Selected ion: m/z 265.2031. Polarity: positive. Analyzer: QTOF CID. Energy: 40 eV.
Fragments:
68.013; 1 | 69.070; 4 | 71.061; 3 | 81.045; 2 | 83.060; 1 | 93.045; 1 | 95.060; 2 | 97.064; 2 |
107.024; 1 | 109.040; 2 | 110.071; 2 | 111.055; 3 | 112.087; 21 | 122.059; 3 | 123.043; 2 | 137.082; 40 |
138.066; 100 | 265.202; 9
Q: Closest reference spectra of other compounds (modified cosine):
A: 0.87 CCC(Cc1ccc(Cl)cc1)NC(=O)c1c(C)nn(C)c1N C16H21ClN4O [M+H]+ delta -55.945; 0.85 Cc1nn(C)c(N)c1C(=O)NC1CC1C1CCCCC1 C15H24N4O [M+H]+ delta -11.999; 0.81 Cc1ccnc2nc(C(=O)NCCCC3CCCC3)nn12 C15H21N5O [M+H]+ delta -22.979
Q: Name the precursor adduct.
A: [M+H]+
Q: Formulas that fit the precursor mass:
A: C11H25FN4O2 (-1.3 ppm), C14H24N4O (+3.1 ppm), C12H29N2O2P (-3.2 ppm), C13H28O5 (+8.1 ppm), C7H21FN10 (+8.9 ppm); 7 CHNOPSFCl formulas within 10 ppm
Q: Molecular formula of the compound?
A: C14H24N4O
Q: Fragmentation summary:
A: 138.066 C6H8N3O+, 137.082 C6H9N4+, 112.087 C5H10N3+, 69.070 C5H9+
Q: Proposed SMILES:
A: Cc1nn(C)c(N)c1C(=O)NCC1CCCC1(C)C
Q: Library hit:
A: 5-amino-N-[(2,2-dimethylcyclopentyl)methyl]-1,3-dimethyl-1H-pyrazole-4-carboxamide
